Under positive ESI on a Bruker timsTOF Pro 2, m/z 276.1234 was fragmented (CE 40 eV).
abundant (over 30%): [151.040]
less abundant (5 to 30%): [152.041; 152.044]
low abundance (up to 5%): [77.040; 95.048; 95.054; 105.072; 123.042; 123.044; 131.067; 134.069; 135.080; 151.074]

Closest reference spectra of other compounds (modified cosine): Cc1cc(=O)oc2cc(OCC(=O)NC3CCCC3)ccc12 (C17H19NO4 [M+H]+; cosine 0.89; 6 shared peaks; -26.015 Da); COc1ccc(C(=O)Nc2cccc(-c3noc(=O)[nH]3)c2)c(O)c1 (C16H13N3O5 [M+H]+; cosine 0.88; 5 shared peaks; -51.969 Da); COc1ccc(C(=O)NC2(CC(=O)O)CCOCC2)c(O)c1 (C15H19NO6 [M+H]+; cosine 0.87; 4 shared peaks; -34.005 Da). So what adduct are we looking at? [M+H-H2O]+. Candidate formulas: C8H19N7O3S (-1.1 ppm), C11H15F4N5 (+1.1 ppm), C15H19NO5 (+1.2 ppm), C10H20ClF4N3 (-5.1 ppm), C14H20N3O2P (-9.0 ppm); 22 CHNOPSFCl formulas within 10 ppm. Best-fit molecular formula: C15H19NO5. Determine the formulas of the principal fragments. 151.040 C8H7O3+; 77.040 C6H5+. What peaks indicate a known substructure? 77.040 = phenyl. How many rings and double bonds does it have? 7. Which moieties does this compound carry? carboxylic acid; amide; phenol; methoxy; benzene ring. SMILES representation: C1CC1N(CC(C)C(=O)O)C(=O)c1ccc(OC)cc1O.
